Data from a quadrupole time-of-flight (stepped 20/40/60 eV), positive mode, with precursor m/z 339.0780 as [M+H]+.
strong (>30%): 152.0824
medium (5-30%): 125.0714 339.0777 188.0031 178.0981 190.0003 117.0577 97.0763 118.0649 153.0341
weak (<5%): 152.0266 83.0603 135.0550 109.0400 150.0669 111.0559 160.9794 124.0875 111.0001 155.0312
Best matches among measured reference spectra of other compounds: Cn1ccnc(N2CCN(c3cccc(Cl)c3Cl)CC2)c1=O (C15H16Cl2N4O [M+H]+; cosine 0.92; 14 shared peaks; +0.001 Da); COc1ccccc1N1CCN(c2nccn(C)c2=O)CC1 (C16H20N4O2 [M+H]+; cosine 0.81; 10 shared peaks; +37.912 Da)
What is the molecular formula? C15H16Cl2N4O
Neutral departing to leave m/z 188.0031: C7H9N3O
Give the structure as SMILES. Cn1ccnc(N2CCN(c3c(Cl)cccc3Cl)CC2)c1=O
